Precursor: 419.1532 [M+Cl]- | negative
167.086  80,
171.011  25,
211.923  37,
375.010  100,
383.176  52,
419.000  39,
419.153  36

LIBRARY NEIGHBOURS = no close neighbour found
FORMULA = C25H24N2O2
PRECURSOR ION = C25H24ClN2O2-
SMILES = c1ccccc1-c1ccc(CC(=O)Nc2ccc3c(c2)CCCN3C(C)=O)cc1
INSTRUMENT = Orbitrap ID-X
COLLISION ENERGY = merged NCE 15/20/60
